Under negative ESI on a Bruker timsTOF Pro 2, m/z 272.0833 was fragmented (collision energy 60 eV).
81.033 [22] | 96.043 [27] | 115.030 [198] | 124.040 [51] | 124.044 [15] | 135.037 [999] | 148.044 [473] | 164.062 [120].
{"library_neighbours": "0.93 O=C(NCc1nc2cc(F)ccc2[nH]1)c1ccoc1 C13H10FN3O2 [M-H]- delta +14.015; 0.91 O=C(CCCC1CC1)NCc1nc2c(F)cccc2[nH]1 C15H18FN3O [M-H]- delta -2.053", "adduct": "[M-H]-", "formula": "C14H12FN3O2", "precursor_ion": "C14H11FN3O2-", "fragments": "164.062 C8H7FN3-, 148.044 C8H5FN2-, 135.037 C7H4FN2-, 124.040 C6H6NO2-, 115.030 C7H3N2-", "groups": "amide; benzene ring; furan; imidazole; aryl fluoride", "smiles": "o1ccc(C(=O)NCc2nc3cc(F)ccc3[nH]2)c1C"}
